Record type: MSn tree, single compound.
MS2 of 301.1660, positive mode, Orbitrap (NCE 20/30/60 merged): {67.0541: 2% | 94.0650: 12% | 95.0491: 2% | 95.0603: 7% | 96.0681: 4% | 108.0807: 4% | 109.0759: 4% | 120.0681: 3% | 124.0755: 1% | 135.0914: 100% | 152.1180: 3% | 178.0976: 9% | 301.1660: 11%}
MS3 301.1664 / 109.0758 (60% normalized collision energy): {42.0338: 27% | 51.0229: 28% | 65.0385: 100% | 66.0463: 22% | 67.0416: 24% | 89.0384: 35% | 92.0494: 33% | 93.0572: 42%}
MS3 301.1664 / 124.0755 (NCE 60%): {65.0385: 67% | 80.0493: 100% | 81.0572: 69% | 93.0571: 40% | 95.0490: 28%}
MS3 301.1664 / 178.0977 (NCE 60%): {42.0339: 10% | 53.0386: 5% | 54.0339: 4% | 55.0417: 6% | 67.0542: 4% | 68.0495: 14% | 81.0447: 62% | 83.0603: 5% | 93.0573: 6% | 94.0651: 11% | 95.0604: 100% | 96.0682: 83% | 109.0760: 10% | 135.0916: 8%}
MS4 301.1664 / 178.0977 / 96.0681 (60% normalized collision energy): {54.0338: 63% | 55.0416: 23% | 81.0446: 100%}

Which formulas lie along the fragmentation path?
C16H21N4O2+, minus C10H12N2O2 gives C6H9N2+
C16H21N4O2+, minus C9H11N3O gives C7H10NO+
C16H21N4O2+, minus C7H9NO gives C9H12N3O+, minus C4H4NO gives C5H8N2+
1. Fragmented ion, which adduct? [M+H]+
2. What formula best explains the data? C16H20N4O2
3. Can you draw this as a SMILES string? COc1cccc(NC(=O)NC2CCCc3nn(C)cc32)c1
